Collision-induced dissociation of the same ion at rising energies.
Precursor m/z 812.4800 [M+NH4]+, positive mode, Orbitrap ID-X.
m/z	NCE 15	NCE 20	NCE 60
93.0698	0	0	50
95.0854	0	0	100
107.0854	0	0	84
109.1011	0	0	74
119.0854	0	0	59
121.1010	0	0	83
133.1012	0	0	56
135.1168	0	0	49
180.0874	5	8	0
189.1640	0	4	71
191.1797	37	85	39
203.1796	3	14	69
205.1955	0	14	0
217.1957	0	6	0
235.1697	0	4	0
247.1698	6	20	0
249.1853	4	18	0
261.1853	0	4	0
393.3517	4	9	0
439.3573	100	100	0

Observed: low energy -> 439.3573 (C30H47O2+) base peak; high energy -> 95.0854 (C7H11+) base peak.
- Assign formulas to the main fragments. 439.3573 C30H47O2+, 249.1853 C16H25O2+, 247.1698 C16H23O2+, 205.1955 C15H25+, 203.1796 C15H23+, 191.1797 C14H23+, 189.1640 C14H21+, 135.1168 C10H15+
- Which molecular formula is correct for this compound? C42H66O14
- Predicted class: Terpene glycosides
- Anyone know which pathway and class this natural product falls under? Terpenoids / Triterpenoids
- Molecular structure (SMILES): CC1(C)CCC2(C(=O)OC3OC(CO)C(O)C(O)C3O)CCC3(C)C(=CCC4C5(C)CCC(OC6OC(C(=O)O)C(O)C(O)C6O)C(C)(C)C5CCC43C)C2C1
- State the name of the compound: Wedelin
